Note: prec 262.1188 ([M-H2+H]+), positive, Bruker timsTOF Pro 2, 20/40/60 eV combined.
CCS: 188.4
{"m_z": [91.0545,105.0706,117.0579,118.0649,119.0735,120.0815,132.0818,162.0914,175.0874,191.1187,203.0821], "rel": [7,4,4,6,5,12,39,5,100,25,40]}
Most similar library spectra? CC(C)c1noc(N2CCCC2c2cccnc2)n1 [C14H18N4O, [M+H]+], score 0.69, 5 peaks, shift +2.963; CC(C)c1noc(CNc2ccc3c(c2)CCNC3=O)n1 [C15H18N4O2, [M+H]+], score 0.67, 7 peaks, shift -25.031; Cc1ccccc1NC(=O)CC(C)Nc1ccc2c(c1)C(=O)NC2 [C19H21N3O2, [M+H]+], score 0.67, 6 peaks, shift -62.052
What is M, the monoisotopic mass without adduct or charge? 263.1270
Neutral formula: C13H17N3O3
Assign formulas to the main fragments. 203.0821 C11H11N2O2+, 175.0874 C10H11N2O+, 132.0818 C9H10N+
Structure, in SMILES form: CC(NC(=O)c1ccc(N2CCCC2)nc1)C(=O)O
State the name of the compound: (2S)-2-{[6-(pyrrolidin-1-yl)pyridin-3-yl]formamido}propanoic acid
